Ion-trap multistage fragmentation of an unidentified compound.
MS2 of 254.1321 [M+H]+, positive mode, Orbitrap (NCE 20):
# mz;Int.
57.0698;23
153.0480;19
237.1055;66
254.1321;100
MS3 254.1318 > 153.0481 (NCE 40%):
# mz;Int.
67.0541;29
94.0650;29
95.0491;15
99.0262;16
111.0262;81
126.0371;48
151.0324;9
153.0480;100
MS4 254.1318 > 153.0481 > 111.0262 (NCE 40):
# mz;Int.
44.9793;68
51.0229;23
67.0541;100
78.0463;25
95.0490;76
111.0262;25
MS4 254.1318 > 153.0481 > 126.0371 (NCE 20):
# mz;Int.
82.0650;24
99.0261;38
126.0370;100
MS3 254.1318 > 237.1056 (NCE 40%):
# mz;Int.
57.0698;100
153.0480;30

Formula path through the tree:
C12H20N3OS+ -(C5H11NO)-> C7H9N2S+ -(CH2N2)-> C6H7S+
C12H20N3OS+ -(C5H11NO)-> C7H9N2S+ -(CHN)-> C6H8NS+
C12H20N3OS+ -(H3N)-> C12H17N2OS+
- Elemental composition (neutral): C12H19N3OS
- Please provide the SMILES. CC(C)(C)C(=O)Nc1nc2c(s1)CC(N)CC2
